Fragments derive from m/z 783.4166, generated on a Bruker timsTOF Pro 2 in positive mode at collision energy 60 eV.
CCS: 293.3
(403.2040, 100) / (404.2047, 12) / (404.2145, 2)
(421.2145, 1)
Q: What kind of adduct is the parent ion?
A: [2M+Na]+
Q: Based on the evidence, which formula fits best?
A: C20H32N2O3S
